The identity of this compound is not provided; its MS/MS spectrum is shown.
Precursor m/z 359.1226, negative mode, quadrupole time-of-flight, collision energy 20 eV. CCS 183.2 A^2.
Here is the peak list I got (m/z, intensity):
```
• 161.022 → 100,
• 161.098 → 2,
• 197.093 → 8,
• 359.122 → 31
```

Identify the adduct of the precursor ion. [M-H]-. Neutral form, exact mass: 360.1297. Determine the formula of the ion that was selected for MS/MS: C16H18F3N2O4-. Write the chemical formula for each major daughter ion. 197.093 C9H13N2O3-; 161.022 C7H4F3O-. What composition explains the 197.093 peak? C9H13N2O3-. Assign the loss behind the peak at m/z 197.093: C7H5F3O. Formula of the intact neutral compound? C16H19F3N2O4. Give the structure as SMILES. O=C(CN1CCCC1C(=O)O)NCCOc1ccc(C(F)(F)F)cc1. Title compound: (2R)-1-[({2-[4-(trifluoromethyl)phenoxy]ethyl}carbamoyl)methyl]pyrrolidine-2-carboxylic acid.
